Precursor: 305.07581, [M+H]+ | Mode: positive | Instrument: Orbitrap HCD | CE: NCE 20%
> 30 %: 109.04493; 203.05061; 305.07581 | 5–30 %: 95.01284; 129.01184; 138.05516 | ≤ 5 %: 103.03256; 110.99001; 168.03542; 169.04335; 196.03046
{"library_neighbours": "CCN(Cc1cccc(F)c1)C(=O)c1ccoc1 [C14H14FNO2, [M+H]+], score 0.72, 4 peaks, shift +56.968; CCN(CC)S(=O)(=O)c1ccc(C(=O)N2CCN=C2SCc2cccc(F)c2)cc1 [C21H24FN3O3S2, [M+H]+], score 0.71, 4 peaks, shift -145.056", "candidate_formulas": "C8H13FN8S2 (-1.1 ppm), C15H13FN2O2S (+1.2 ppm), C14H12N2O6 (-3.3 ppm); 31 CHNOPSFCl formulas within 5 ppm", "formula": "C15H13FN2O2S", "fragments": "169.04335 C7H9N2OS+, 138.05516 C7H8NO2+, 129.01184 C4H5N2OS+, 109.04493 C7H6F+, 95.01284 C5H3O2+", "groups": "amide; thioether; benzene ring; furan; aryl fluoride", "smiles": "O=C(c1ccco1)N1CCN=C1SCc1cccc(F)c1"}
